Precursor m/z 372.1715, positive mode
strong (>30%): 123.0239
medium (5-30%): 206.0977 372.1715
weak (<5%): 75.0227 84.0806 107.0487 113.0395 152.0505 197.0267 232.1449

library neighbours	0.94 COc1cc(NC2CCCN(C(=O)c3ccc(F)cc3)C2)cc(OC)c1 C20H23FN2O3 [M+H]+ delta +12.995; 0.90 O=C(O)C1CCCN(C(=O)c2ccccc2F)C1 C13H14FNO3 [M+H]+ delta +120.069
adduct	[M+H]+
formula	C20H22FN3O3
smiles	O=C(NC1CCN(C(=O)c2ccccc2F)CC1)c1onc2c1CCCC2
instrument	Orbitrap ID-X
collision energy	stepped or merged NCE 20/30/60
